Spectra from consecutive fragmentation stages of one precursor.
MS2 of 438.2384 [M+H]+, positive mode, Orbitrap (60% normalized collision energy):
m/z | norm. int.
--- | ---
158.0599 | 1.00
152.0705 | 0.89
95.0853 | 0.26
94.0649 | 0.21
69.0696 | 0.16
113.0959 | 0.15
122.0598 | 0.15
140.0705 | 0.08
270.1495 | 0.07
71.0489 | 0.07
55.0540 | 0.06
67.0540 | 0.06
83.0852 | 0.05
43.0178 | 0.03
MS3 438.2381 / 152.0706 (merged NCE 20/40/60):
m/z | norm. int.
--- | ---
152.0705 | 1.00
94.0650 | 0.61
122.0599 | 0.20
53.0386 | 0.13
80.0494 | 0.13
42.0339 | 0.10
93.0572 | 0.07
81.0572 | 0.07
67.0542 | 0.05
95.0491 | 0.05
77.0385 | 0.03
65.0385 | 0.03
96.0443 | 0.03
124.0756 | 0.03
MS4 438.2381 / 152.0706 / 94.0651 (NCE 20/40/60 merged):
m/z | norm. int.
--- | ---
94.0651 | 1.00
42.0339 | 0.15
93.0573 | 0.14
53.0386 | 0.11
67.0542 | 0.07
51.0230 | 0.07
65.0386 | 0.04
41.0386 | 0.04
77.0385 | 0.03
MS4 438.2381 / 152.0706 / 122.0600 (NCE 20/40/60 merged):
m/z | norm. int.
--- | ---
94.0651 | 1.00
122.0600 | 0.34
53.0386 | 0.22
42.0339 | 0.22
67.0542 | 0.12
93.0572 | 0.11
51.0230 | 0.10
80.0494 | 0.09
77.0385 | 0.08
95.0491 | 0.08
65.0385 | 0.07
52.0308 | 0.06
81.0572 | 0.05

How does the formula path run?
C25H32N3O4+, minus C17H22N2O2 gives C8H10NO2+, minus C2H2O2 gives C6H8N+
C25H32N3O4+, minus C17H22N2O2 gives C8H10NO2+, minus CH2O gives C7H8NO+
Chemical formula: C25H31N3O4
Write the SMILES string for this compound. C(NC(=O)c1c(C)n(C(C)C2CCOCC2)c2ccccc12)c1c(OC)cc(C)[nH]c1=O
